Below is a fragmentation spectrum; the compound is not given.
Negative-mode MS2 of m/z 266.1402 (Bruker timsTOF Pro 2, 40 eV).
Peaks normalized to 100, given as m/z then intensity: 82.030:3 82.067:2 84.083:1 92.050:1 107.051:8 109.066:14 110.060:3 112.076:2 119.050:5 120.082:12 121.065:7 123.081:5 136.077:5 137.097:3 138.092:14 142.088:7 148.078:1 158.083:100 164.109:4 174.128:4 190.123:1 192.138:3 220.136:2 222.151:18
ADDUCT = [M-H]-
NEUTRAL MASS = 267.1471
FRAGMENTS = 222.151 C13H20NO2-, 158.083 C7H12NO3-, 142.088 C7H12NO2-, 138.092 C8H12NO-, 121.065 C8H9O-, 120.082 C8H10N-, 109.066 C7H9O-, 107.051 C7H7O-
FORMULA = C14H21NO4
RDBE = 5
SMILES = O=C(O)CN(C(=O)C1CC=CCC1)C1CCOCC1
